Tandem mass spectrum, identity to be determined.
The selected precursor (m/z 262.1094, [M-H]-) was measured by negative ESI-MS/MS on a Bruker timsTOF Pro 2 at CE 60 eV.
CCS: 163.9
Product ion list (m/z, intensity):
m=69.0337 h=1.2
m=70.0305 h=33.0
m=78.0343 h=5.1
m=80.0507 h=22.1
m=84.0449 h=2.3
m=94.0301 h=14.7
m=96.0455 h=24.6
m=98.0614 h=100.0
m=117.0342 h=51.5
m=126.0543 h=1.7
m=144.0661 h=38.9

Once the [M-H]- adduct is accounted for, M = 262.1094 + 1.0073 = 263.1167 Da.
There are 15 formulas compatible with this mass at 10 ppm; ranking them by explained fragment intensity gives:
C14H17NO4 +3.5 ppm, 100%
C7H14FN7O3 +9.4 ppm, 100%
C12H14FN5O -5.9 ppm, 87%
C11H18FNO5 -0.9 ppm, 83%
Tie-break: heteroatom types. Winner C14H17NO4 (+3.5 ppm, RDBE 7); runner-up C7H14FN7O3 needs more element kinds.
Identify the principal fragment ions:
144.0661 C6H10NO3-, loss of C8H6O
117.0342 C8H5O-, loss of C6H11NO3
98.0614 C5H8NO-, loss of C9H8O3
96.0455 C5H6NO-, loss of C9H10O3
70.0305 C3H4NO-, loss of C11H12O3
Candidate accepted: O=C(Cc1ccccc1)N1CCCC(O)(C(=O)O)C1, C14H17NO4.
